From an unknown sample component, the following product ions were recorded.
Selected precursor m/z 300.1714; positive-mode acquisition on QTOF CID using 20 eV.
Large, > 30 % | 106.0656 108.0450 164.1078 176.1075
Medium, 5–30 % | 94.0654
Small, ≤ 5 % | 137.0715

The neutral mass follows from [M+H]+ as 300.1714 - 1.0073 = 299.1641 Da.
Note: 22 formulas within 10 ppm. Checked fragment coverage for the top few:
C14H22FN3O3 -1.3 ppm, 100%
C17H21N3O2 +2.5 ppm, 100%
C15H26NO3P -3.0 ppm, 98%
C10H18FN9O +7.7 ppm, 100%
C14H25N3O2S -8.8 ppm, 100%
Parsimony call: C17H21N3O2 (+2.5 ppm, RDBE 9) beats C14H22FN3O3, which covers the fragments equally but needs more heteroatom kinds.
Which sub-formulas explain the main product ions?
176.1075 C11H14NO+, loss of C6H8N2O
164.1078 C10H14NO+, loss of C7H8N2O
108.0450 C6H6NO+, loss of C11H16N2O
106.0656 C7H8N+, loss of C10H14N2O2
94.0654 C6H8N+, loss of C11H14N2O2
Structural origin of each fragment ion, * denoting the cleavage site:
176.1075 *Cc1ccc(NC(=O)C(C)C)cc1
164.1078 *c1ccc(NC(=O)C(C)C)cc1
108.0450 *C(=O)c1cccn1C
94.0654 *Nc1ccc(*)cc1
In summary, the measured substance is CC(C)C(=O)Nc1ccc(CNC(=O)c2cccn2C)cc1, of composition C17H21N3O2.
